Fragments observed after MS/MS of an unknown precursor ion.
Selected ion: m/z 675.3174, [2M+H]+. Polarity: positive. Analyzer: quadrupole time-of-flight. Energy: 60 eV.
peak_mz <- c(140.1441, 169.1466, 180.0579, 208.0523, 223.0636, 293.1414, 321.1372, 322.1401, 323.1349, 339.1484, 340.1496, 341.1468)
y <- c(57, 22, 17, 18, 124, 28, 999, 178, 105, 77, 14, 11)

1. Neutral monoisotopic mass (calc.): 337.1557
2. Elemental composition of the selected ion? C34H49Cl2N6O4+
3. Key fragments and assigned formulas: 321.1372 C17H22ClN2O2+; 223.0636 C11H12ClN2O+; 140.1441 C9H18N+
4. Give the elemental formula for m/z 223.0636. C11H12ClN2O+
5. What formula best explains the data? C17H24ClN3O2
6. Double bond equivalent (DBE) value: 7
7. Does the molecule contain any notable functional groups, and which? amide; lactam; aniline nitrogen; benzene ring; aryl chloride
8. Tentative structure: CC(C)(C)CN1CCCC(Nc2ccc(Cl)c(C(N)=O)c2)C1=O
9. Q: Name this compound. 2-chloro-5-{[1-(2,2-dimethylpropyl)-2-oxopiperidin-3-yl]amino}benzamide
